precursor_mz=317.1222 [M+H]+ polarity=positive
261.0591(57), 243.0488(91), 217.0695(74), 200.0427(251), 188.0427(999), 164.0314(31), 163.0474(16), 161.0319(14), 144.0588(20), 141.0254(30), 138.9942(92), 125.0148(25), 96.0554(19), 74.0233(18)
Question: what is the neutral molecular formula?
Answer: C13H15F3N4O2
Question: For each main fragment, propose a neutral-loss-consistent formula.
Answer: 261.0591 C9H8F3N4O2+; 243.0488 C9H6F3N4O+; 217.0695 C8H8F3N4+; 200.0427 C8H5F3N3+; 188.0427 C7H5F3N3+
Question: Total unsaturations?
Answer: 7
Question: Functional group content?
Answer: carbamate, pyridine, trifluoromethyl
Question: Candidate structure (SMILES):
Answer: CC(C)(C)OC(=O)NCc1nnc2cc(C(F)(F)F)ccn12
Question: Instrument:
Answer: Orbitrap ID-X
Question: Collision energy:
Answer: NCE 60
